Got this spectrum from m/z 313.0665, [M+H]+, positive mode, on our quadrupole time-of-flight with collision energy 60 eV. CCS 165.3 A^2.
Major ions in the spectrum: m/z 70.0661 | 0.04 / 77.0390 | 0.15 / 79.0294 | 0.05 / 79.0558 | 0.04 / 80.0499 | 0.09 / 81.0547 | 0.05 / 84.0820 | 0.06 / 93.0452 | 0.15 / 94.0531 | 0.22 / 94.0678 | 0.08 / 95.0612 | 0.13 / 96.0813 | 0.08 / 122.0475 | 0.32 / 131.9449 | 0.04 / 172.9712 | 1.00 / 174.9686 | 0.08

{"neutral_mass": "312.0586", "precursor_ion": "C12H18BrN4O+", "formula": "C12H17BrN4O", "groups": "amide; primary amine; pyrazole; aryl bromide", "smiles": "Cn1ncc(Br)c1CC(=O)NC1CC2(C1)CC2N"}
